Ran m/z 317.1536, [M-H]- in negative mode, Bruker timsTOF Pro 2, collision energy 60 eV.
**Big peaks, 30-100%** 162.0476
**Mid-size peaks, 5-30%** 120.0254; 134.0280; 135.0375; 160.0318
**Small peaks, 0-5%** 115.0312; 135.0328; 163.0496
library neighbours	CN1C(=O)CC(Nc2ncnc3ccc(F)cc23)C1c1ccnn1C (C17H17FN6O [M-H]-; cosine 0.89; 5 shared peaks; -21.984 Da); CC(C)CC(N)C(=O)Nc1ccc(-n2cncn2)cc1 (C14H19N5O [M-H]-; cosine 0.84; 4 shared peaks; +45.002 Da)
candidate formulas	C15H19FN6O (+1.4 ppm), C18H18N6 (+5.0 ppm), C17H22N2O4 (+9.2 ppm), C14H26F4OS (-10.0 ppm); 34 CHNOPSFCl formulas within 10 ppm
formula	C15H19FN6O
fragments	135.0375 C7H4FN2-; 120.0254 C7H3FN-
groups	amide; aniline nitrogen; benzene ring; aryl fluoride
smiles	n1(C(C)C)nnnc1-c1ccc(NCC(=O)NC2CC2)cc1F
